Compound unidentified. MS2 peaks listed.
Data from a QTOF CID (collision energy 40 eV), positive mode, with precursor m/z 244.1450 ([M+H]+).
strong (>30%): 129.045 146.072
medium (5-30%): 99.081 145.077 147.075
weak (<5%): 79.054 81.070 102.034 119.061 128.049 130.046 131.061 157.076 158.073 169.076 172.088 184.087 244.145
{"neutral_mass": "243.1372", "precursor_ion": "C14H18N3O+", "fragments": "157.076 C10H9N2+; 146.072 C8H8N3+; 129.045 C8H5N2+; 99.081 C6H11O+", "formula": "C14H17N3O", "rdbe": "8", "groups": "aniline nitrogen, benzene ring, pyrimidine", "smiles": "CC(Nc1ncnc2ccccc12)C1CCCO1"}
